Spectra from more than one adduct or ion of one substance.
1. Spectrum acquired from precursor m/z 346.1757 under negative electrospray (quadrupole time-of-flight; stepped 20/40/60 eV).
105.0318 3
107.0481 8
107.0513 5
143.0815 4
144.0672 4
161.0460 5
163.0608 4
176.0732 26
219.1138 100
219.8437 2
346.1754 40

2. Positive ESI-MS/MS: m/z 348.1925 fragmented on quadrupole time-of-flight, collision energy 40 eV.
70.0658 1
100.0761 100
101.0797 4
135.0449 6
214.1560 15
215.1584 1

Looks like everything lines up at 347.1830 from 346.1757 as [M-H]-; 347.1852 from 348.1925 as [M+H]+ neutral.
{"formula": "C18H25N3O4", "fragments": "from the [M-H]- precursor, 219.1138 C12H15N2O2-; 143.0815 C6H11N2O2-; 107.0513 C7H7O-", "smiles": "c1(C)ccc(O)c(C(=O)N2CCN(C(=O)CN3CCOCC3)CC2)c1"}
